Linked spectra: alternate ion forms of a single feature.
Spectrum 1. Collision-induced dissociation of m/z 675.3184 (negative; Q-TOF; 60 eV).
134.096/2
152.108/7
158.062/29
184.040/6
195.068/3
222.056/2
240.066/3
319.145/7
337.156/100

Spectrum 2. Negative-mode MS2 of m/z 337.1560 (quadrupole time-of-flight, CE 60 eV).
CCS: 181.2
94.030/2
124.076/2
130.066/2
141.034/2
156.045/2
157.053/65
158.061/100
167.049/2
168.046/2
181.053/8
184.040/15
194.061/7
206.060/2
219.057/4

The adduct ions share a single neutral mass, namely 338.1628 from 675.3184 as [2M-H]-, 338.1633 from 337.1560 as [M-H]-.
Which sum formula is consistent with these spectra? C20H22N2O3
Note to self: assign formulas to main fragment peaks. from the [2M-H]- precursor, 337.156 C20H21N2O3-, 319.145 C20H19N2O2-, 184.040 C11H6NO2-, 158.062 C10H8NO-, 152.108 C9H14NO-
Structure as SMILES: CC(C)(C)c1cnc(CCC(=O)Nc2cccc3ccc(O)cc23)o1
